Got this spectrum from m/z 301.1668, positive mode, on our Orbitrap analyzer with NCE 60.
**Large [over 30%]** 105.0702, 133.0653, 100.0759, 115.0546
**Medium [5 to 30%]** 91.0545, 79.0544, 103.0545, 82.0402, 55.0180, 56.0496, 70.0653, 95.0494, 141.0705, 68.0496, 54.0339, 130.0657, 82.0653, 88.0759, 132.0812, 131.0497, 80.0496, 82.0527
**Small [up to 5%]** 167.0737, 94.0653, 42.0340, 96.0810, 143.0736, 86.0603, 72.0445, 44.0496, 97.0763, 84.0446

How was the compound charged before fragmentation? [M+H]+. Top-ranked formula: C16H20N4O2. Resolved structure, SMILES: OC1c2ccccc2CC1n1cc(CN2CCOCC2)nn1.
